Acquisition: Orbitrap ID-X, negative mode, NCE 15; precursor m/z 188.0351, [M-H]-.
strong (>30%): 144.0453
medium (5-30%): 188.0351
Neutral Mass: 189.0426
Formula: C10H7NO3
Precursor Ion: C10H6NO3-
Fragments: 144.0453 C9H6NO-
Class: Quinolines and derivatives / Quinoline carboxylic acids
Np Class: Alkaloids > Anthranilic acid alkaloids
Smiles: O=C(O)c1cc(=O)c2ccccc2[nH]1
Name: kynurenic acid
Reported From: Homo sapiens, Ephedra pachyclada, Ephedra transitoria and 11 more
